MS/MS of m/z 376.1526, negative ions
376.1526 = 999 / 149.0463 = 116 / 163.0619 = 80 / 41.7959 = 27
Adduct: [M-H]-
Candidate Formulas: C19H19N7O2 (-0.4 ppm), C16H28FN3O2S2 (-2.2 ppm), C10H25ClFN7O5 (+2.4 ppm); 46 CHNOPSFCl formulas within 5 ppm
Formula: C19H19N7O2
Precursor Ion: C19H18N7O2-
Smiles: Cc1cc(NC(=O)Cn2cnc3c(cnn3C)c2=O)n(Cc2ccccc2)n1
Instrument: Orbitrap ID-X
Collision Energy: NCE 20%
